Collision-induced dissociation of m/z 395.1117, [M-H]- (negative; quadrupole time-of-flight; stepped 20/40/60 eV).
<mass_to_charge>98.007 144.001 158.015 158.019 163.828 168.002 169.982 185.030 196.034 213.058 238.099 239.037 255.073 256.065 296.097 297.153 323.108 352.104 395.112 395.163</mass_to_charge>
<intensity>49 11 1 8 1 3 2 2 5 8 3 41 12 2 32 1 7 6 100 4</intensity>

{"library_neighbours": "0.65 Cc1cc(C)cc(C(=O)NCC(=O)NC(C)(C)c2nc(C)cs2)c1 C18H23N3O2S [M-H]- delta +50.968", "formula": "C18H22ClFN4OS", "precursor_ion": "C18H21ClFN4OS-", "fragments": "296.097 C14H16ClFN3O-; 196.034 C10H8ClFN-; 158.019 C7H6ClFN-; 98.007 C4H4NS-", "smiles": "Cc1cnc(C(C)(C)NC(=O)NC2CCN(c3ccc(Cl)c(F)c3)C2)s1"}
